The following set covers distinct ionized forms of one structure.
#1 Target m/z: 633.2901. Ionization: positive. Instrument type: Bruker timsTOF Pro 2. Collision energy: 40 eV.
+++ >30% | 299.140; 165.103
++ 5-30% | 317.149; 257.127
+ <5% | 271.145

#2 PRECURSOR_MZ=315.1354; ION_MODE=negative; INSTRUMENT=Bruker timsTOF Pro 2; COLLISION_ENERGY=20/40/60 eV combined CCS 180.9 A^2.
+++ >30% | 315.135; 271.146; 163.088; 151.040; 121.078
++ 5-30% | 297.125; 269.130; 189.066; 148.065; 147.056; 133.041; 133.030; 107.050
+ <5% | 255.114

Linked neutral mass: 316.1414 from 633.2901 as [2M+H]+, 316.1427 from 315.1354 as [M-H]-
FORMULA: C17H20N2O4
FRAGMENTS: from the [M-H]- precursor, 297.125 C17H17N2O3-, 271.146 C16H19N2O2-, 163.088 C9H11N2O-, 151.040 C8H7O3-, 121.078 C7H9N2-
SMILES: CC(=O)Nc1cc(NC(=O)C2CC=CCC2C(=O)O)ccc1C
